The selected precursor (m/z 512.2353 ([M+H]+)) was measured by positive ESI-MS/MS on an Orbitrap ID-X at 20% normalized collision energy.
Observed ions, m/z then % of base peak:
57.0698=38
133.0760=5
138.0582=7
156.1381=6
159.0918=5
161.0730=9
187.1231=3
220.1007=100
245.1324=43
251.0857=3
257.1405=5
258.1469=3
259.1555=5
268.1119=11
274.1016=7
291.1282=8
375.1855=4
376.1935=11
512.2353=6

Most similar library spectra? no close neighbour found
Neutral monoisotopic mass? 511.2287
Formulas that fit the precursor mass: C23H37N5O4S2 (-1.3 ppm), C21H36F3N5O2S2 (+3.5 ppm), C27H39Cl2NO4 (+4.7 ppm); 136 CHNOPSFCl formulas within 5 ppm
Composition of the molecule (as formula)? C23H37N5O4S2
Peak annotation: 291.1282 C14H19N4OS+, 274.1016 C14H16N3OS+, 57.0698 C4H9+
So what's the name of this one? Litronesib
Q: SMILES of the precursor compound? C1(NC(=O)C(C)(C)C)=NN(C(=O)C(C)(C)C)C(CNS(=O)(=O)CCNCC)(c2ccccc2)S1
